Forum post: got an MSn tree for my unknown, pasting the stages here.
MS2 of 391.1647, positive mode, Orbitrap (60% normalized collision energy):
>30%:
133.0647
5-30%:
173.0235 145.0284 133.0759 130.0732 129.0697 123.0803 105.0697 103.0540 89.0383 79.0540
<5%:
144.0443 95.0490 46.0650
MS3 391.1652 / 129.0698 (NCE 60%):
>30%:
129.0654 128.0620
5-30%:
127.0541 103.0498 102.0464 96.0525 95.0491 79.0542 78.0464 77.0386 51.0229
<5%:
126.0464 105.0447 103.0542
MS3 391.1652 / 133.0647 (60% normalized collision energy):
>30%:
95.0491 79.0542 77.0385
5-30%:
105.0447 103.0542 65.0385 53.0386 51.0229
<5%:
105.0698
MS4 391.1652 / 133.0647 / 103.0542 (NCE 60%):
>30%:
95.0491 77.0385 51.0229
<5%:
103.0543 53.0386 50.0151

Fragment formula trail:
C23H23N2O4+, minus C14H14N2O3 gives C9H9O+, minus CH2O gives C8H7+
Ionization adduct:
[M+H]+
Which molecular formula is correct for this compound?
C23H22N2O4
Canonical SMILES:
CCc1ccc(C(=O)N2CCN(C(=O)c3coc(=O)c4ccccc34)CC2)cc1
